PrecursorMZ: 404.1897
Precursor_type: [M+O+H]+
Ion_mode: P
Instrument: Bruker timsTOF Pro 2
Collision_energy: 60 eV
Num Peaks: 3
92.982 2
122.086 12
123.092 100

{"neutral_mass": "387.1882", "candidate_formulas": "C17H24F3N5O2 (-1.8 ppm), C13H30ClN5O6 (-2.5 ppm), C20H26FN5S (-4.6 ppm), C14H28ClF2N5O3 (+6.8 ppm); 68 CHNOPSFCl formulas within 10 ppm", "formula": "C17H24F3N5O2", "rdbe": "7", "groups": "methoxy, tertiary amine, piperidine, pyrazole, trifluoromethyl", "smiles": "FC(F)(F)Cc1noc(C2(OC)CCN(Cc3cn(C)nc3CC)CC2)n1"}
